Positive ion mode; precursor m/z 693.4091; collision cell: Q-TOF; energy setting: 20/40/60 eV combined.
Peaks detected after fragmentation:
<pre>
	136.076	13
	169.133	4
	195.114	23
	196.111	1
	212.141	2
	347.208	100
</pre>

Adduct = [2M+H]+
Formula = C18H26N4O3
Fragments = 347.208 C18H27N4O3+, 195.114 C10H15N2O2+, 169.133 C9H17N2O+, 136.076 C8H10NO+
Smiles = COc1cnccc1C(C)NC(=O)N1CCC(N2CCCC2=O)CC1
